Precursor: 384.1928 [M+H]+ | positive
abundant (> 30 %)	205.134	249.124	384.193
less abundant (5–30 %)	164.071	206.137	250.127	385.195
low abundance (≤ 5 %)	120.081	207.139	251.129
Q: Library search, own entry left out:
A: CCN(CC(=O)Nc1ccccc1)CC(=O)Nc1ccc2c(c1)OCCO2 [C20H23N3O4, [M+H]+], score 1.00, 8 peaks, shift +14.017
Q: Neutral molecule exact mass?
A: 383.1845
Q: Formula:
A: C21H25N3O4
Q: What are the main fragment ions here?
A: 249.124 C13H17N2O3+; 205.134 C12H17N2O+; 164.071 C9H10NO2+; 120.081 C8H10N+
Q: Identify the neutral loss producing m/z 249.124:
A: C8H9NO
Q: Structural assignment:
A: CCN(CC(=O)Nc1ccc(C)cc1)CC(=O)Nc1ccc2c(c1)OCCO2
Q: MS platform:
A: Bruker timsTOF Pro 2
Q: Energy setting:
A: 20 eV
Q: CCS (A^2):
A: 199.8
